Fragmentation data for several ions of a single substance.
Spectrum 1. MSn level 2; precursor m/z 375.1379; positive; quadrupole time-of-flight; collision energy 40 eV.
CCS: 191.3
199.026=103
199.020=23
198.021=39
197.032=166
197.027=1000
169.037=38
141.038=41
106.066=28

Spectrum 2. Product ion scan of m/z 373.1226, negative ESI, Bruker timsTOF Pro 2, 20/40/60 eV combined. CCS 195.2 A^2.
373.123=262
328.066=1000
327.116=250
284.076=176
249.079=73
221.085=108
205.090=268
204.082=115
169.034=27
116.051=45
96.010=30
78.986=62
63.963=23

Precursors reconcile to 374.1306 from 375.1379 as [M+H]+; 374.1299 from 373.1226 as [M-H]-.
Question: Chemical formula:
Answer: C19H22N2O4S
Question: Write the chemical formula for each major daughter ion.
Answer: from the [M+H]+ precursor, 198.021 C8H8NO3S+; 197.027 C9H9O3S+; 141.038 C7H9OS+
Question: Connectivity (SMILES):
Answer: Cc1ccc(C(=O)NC(C(=O)N(C)C)c2ccccc2)cc1S(C)(=O)=O
